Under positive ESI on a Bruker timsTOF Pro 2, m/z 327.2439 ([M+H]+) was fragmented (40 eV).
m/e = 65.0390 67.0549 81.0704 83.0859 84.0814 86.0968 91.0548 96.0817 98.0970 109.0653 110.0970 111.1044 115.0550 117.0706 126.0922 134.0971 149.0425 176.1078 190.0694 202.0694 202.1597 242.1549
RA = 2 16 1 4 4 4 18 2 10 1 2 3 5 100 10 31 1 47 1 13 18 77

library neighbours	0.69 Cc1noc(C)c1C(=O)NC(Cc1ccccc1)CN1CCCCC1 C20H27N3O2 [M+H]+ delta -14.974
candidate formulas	C21H30N2O (+2.5 ppm), C20H35ClO (-3.1 ppm), C16H30F4N2 (+6.5 ppm); 12 CHNOPSFCl formulas within 10 ppm
formula	C21H30N2O
diagnostic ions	91.0548 = benzyl/tropylium
groups	amide, tertiary amine, benzene ring, piperidine
smiles	c1cccc(CC(CN2CCCCC2)NC(=O)CC2C=CCC2)c1
